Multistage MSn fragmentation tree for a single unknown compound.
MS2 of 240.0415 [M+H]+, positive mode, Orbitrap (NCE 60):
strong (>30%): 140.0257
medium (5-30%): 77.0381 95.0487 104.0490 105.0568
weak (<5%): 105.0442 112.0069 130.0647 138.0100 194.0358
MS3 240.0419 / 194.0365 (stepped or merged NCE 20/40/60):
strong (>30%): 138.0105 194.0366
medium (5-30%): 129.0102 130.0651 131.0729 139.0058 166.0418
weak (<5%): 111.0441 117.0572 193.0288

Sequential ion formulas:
C11H11ClNO3+, minus CH2O2 gives C10H9ClNO+
formula	C11H10ClNO3
smiles	O=C(O)C1CC(=O)N(c2ccccc2Cl)C1
name	1-(2-chlorophenyl)-5-oxopyrrolidine-3-carboxylic acid
